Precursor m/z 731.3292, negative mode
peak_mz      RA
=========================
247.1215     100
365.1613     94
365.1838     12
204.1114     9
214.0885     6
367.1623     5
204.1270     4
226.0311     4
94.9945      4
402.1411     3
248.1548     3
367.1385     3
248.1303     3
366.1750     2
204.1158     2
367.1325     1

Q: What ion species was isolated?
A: [2M-H]-
Q: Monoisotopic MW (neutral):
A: 366.1692
Q: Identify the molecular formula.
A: C20H22N4O3
Q: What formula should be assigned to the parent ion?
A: C40H43N8O6-
Q: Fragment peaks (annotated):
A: 365.1613 C20H21N4O3-, 247.1215 C12H15N4O2-, 214.0885 C13H12NO2-
Q: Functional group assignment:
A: amide; urea; benzene ring; pyrrolidine
Q: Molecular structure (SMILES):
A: NC(=O)Nc1cccc(NC(=O)C2CCCN2C(=O)Cc2ccccc2)c1
Q: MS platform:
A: Bruker timsTOF Pro 2
Q: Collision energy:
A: stepped 20/40/60 eV
